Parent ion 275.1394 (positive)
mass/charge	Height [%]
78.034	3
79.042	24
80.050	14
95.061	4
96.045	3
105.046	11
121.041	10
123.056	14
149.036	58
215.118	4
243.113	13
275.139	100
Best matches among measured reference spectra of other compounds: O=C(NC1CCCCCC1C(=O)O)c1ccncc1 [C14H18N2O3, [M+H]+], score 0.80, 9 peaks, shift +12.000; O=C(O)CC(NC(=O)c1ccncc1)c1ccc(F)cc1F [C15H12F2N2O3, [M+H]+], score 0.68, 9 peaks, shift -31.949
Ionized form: [M+H]+
Neutral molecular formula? C15H18N2O3
Which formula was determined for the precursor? C15H19N2O3+
Suggested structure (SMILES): COC(=O)C1C2CCC(C2)C1NC(=O)c1ccncc1
Instrument: Bruker timsTOF Pro 2
CE: 20/40/60 eV combined
CCS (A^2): 170.8
